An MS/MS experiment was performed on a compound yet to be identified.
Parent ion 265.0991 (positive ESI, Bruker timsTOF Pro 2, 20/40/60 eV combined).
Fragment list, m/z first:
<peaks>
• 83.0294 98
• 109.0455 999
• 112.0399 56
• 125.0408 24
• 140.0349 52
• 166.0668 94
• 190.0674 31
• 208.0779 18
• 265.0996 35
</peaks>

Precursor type [M+H]+; M(neutral) = 265.0991 - 1.0073 = 264.0918 Da.
We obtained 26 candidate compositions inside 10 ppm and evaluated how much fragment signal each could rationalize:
C13H13FN2O3 +3.0 ppm, 100%
C8H14ClFN6O +6.3 ppm, 100%
C8H16N4O4S +9.8 ppm, 100%
Candidates C13H13FN2O3 and C8H16N4O4S explain the spectrum equally; C13H13FN2O3 is correct (+3.0 ppm, RDBE 8).
Here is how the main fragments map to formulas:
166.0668 C9H9FNO+, loss of C4H5NO2
140.0349 C6H6NO3+, loss of C7H8FN
112.0399 C5H6NO2+, loss of C8H8FNO
109.0455 C7H6F+, loss of C6H8N2O3; fluorobenzyl
These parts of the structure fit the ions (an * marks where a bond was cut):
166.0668 *CC(=O)NCc1ccccc1F
140.0349 *C(=O)COc1cc(C)on1
112.0399 *COc1cc(C)on1
109.0455 *Cc1ccccc1F
These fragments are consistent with N-[(2-fluorophenyl)methyl]-2-[(5-methyl-1,2-oxazol-3-yl)oxy]acetamide, C13H13FN2O3 (Cc1cc(OCC(=O)NCc2ccccc2F)no1).
